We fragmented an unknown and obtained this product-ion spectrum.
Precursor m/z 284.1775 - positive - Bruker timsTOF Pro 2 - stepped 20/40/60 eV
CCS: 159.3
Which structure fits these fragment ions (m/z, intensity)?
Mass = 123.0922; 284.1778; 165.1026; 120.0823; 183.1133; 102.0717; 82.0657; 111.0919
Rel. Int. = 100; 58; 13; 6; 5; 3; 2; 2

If [M+H]+ is correct, the neutral compound is 284.1775 - 1.0073 = 283.1702 Da.
Searched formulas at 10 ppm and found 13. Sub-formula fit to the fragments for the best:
C14H22FN3O2 +2.2 ppm, 100%
C12H27FNO3P -3.7 ppm, 97%
C14H25N3OS -5.7 ppm, 94%
C17H21N3O +6.2 ppm, 94%
With C14H22FN3O2, the peak at m/z 111.0919 becomes C6H11N2+; with C12H27FNO3P it stays unassigned.
Top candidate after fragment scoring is C14H22FN3O2 at +2.2 ppm with RDBE 5.
Fragment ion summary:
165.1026 C9H13N2O+, loss of C5H10FNO
123.0922 C7H11N2+, loss of C7H12FNO2
120.0823 C5H11FNO+, loss of C9H12N2O
102.0717 C5H9FN+, loss of C9H14N2O2
The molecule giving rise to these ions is Cc1nn(C)c(C)c1CCC(=O)N1CC(F)CC1CO (C14H22FN3O2).
